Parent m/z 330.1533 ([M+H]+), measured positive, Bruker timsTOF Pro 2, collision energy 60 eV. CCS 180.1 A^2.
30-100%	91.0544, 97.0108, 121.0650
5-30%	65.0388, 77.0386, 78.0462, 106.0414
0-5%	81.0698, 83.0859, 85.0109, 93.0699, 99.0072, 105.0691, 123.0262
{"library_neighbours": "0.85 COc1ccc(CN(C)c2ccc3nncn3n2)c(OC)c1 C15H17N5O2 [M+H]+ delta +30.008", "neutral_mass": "329.1449", "formula": "C19H23NO2S", "precursor_ion": "C19H24NO2S+", "fragments": "121.0650 C8H9O+, 97.0108 C5H5S+, 91.0544 C7H7+, 78.0462 C6H6+, 77.0386 C6H5+", "diagnostic_ions": "91.0544 = benzyl/tropylium; 77.0386 = phenyl", "smiles": "COc1cccc(CNC(=O)C2(c3cccs3)CCCCC2)c1"}
